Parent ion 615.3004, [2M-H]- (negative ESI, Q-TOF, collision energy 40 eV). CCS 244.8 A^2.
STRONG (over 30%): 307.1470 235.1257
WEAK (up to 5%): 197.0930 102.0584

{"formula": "C16H21FN2O3", "precursor_ion": "C32H41F2N4O6-", "fragments": "235.1257 C13H16FN2O-", "groups": "carboxylic acid; amide; tertiary amine; benzene ring; pyrrolidine; aryl fluoride", "smiles": "CN(CCC(=O)O)C(=O)C1CCCN1Cc1ccc(F)cc1"}
